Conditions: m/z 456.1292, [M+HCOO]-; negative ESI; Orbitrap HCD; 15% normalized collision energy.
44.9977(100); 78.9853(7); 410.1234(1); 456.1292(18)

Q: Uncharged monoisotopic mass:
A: 411.1327
Q: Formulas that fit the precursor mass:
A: C18H25F4NOS2 (-0.9 ppm), C12H23Cl2N9O3 (+2.2 ppm), C12H22ClF4N5O4 (+3.3 ppm), C17H24F3NO5S (-4.2 ppm); 85 CHNOPSFCl formulas within 5 ppm
Q: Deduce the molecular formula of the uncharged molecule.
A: C17H24F3NO5S
Q: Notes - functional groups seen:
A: alcohol; sulfonamide; benzene ring; trifluoromethyl
Q: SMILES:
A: c1cc(OCCCC(F)(F)F)cc2c1OC(C)(C)C(O)C2N(C)S(C)(=O)=O
